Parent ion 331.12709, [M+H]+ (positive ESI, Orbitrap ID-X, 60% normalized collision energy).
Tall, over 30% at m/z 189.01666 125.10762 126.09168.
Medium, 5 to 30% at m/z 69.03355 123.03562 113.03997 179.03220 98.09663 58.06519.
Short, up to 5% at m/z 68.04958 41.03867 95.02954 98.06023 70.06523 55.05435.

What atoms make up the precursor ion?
C15H18F3N2O3+
Which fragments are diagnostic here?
70.06523 = pyrrolinium (proline/pyrrolidine immonium)
Which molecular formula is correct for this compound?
C15H17F3N2O3
What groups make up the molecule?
amide; lactam; benzene ring; trifluoromethyl
Proposed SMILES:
C(F)(F)(F)Oc1ccc(C(=O)NC(C)CN2CCCC2=O)cc1
